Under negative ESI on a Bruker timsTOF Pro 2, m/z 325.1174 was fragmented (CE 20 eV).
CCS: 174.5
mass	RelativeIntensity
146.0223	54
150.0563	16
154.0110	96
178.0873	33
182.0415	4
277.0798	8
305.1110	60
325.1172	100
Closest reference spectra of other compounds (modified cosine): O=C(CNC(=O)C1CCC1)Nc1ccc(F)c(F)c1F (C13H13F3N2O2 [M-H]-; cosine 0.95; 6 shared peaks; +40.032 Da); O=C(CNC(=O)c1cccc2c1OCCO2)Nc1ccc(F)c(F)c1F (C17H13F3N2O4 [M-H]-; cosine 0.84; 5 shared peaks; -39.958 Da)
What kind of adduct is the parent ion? [M-H]-
What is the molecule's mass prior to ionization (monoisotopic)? 326.1242
What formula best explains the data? C16H17F3N2O2
Top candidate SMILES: C=CCC1(C(=O)NCC(=O)Nc2ccc(F)c(F)c2F)CCC1
